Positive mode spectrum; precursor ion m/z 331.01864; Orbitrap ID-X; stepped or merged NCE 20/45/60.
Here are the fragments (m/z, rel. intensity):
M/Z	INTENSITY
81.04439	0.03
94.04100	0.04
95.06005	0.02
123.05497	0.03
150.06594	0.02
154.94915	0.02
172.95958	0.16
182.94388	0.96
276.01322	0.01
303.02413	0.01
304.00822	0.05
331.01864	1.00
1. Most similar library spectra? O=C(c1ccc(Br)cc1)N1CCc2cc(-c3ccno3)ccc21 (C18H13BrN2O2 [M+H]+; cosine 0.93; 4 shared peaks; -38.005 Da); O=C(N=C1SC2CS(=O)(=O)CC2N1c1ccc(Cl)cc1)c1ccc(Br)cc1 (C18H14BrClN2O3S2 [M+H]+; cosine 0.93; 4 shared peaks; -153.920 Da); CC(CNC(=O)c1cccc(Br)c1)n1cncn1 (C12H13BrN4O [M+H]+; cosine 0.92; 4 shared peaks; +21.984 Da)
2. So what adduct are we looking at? [M+H]+
3. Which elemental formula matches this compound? C14H11BrN4O
4. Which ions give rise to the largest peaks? 182.94388 C7H4BrO+
5. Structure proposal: c1c(NC(=O)c2cccc(Br)c2)cnc2cc(C)nn12
